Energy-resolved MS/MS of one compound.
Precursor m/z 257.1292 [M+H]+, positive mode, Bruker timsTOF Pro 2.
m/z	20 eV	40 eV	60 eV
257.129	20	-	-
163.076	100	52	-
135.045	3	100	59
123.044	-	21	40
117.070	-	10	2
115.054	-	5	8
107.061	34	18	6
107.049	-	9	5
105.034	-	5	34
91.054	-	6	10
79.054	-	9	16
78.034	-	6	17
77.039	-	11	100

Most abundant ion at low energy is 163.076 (C10H11O2+); at high energy it is 77.039 (C6H5+).
1. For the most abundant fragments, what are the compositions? 163.076 C10H11O2+, 135.045 C8H7O2+, 123.044 C7H7O2+, 117.070 C9H9+, 107.061 C6H7N2+, 105.034 C7H5O+, 79.054 C6H7+, 78.034 C5H4N+
2. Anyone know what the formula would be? C15H16N2O2
3. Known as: N-[(3,4-dihydro-2H-1,5-benzodioxepin-7-yl)methyl]pyridin-2-amine
4. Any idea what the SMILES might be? c1ccc(NCc2ccc3c(c2)OCCCO3)nc1
